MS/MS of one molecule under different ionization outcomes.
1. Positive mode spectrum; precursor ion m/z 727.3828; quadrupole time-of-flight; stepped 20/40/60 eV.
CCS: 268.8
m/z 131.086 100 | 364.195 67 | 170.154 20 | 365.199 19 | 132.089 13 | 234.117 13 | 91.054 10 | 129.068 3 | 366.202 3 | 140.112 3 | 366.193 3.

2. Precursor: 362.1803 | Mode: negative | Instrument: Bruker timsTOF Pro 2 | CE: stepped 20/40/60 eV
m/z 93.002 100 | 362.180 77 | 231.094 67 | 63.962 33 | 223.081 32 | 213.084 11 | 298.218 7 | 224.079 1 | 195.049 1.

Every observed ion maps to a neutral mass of 363.1878 from 727.3828 as [2M+H]+, 363.1876 from 362.1803 as [M-H]-.
Formula	C20H29NO3S
Fragments	from the [M-H]- precursor, 231.094 C10H17NO3S-, 223.081 C12H15O2S-, 213.084 C10H15NO2S-, 93.002 C2H5O2S-, 63.962 O2S-
Smiles	CC1CCCCC1NC(=O)C(C)S(=O)(=O)Cc1ccccc1C1CC1
